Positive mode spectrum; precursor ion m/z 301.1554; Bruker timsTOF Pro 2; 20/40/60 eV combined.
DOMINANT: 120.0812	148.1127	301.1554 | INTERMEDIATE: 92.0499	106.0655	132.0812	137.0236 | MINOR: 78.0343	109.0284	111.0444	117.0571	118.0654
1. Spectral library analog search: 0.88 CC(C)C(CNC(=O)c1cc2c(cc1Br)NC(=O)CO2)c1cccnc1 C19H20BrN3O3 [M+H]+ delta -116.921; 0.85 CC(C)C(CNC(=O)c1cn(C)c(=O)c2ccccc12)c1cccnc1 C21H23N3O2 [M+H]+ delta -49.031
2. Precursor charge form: [M+H]+
3. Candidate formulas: C12H23F3N2OS (-0.7 ppm), C11H26Cl2N4O (-0.8 ppm), C17H20N2O3 (+2.4 ppm), C12H20F4N2O2 (+6.8 ppm); 32 CHNOPSFCl formulas within 10 ppm
4. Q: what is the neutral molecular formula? C17H20N2O3
5. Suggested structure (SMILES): CC(C)C(CNC(=O)c1cc(O)cc(O)c1)c1cccnc1
